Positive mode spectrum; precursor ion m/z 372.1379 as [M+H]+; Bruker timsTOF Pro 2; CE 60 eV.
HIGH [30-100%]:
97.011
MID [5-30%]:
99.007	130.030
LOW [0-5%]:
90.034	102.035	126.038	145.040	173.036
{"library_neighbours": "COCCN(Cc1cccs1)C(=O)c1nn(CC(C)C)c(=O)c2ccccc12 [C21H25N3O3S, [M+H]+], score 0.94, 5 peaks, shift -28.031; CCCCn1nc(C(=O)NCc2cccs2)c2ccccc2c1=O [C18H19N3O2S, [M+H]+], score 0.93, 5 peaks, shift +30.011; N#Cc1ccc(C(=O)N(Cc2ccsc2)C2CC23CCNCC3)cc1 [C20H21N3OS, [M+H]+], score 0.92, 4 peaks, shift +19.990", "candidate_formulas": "C19H21N3O3S (+0.7 ppm), C11H25N5O5S2 (+2.5 ppm), C16H28ClF2NS2 (-3.6 ppm), C19H21F4NS (-6.6 ppm), C13H19FN7O3P (+9.5 ppm); 92 CHNOPSFCl formulas within 10 ppm", "formula": "C19H21N3O3S", "fragments": "130.030 C8H4NO+; 97.011 C5H5S+", "smiles": "n1(CC)nc(C(=O)N(CCOC)Cc2cccs2)c2ccccc2c1=O"}
